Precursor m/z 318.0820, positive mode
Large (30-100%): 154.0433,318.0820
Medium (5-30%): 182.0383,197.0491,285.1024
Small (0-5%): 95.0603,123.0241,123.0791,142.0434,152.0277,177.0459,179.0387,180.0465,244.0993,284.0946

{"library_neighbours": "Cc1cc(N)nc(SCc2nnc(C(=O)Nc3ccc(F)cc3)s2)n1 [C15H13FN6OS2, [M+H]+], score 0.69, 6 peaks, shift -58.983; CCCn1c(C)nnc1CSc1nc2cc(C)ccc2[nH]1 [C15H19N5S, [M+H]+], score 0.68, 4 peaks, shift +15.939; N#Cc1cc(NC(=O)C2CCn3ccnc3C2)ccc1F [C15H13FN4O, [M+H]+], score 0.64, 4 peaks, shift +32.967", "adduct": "[M+H]+", "formula": "C14H12FN5OS", "fragments": "179.0387 C7H7N4S+; 154.0433 C6H8N3S+", "rdbe": "11", "smiles": "Cc1cc(N)nc(SCc2nnc(-c3ccc(F)cc3)o2)n1", "instrument": "Orbitrap ID-X", "collision_energy": "NCE 20"}
